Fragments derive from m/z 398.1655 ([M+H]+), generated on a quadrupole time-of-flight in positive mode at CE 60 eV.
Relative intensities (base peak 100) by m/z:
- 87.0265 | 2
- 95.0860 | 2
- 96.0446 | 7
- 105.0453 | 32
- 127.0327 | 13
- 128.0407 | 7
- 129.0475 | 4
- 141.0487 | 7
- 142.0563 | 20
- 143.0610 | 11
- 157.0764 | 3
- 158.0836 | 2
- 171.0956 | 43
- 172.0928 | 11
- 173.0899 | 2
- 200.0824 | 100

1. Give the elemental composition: C20H23N5O2S
2. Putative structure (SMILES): n1c(-c2cccnc2)[nH]c(=O)c(CC(=O)Nc2nc(CCC)c(CC)s2)c1C
